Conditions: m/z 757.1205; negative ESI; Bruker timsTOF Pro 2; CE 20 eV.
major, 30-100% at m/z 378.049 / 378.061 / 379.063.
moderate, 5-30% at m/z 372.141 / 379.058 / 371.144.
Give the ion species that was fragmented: [2M-H]-. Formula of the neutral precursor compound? C18H18ClNO4S.
